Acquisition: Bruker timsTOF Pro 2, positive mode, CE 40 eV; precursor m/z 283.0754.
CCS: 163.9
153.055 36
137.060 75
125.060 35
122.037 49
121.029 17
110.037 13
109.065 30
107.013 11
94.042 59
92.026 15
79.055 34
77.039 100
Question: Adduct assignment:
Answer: [M+H]+
Question: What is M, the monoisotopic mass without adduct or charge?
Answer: 282.0674
Question: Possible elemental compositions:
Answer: C11H12FN4O2P (-0.2 ppm), C12H20ClFS2 (+0.8 ppm), C12H14N2O4S (+2.5 ppm), C8H13F2N4O3P (-4.3 ppm), C8H14N2O9 (-6.4 ppm); 44 CHNOPSFCl formulas within 10 ppm
Question: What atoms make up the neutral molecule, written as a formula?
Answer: C12H14N2O4S
Question: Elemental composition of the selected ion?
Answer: C12H15N2O4S+
Question: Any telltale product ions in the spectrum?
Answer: 77.039 = phenyl
Question: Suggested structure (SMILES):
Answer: COc1ccc(S(=O)(=O)n2cnc(C)c2)cc1OC
